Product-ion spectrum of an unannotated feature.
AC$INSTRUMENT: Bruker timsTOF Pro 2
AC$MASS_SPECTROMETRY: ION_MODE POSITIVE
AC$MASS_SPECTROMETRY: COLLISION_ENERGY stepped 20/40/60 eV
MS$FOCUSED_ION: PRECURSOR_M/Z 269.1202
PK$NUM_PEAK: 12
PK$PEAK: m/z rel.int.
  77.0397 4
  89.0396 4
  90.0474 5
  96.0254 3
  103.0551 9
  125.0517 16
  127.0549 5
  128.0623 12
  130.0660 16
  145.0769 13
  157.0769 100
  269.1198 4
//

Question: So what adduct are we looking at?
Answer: [M+H]+
Question: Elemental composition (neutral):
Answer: C15H13FN4
Question: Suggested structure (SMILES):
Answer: C(Nc1ccc(F)cn1)c1ccc(-n2cccn2)cc1
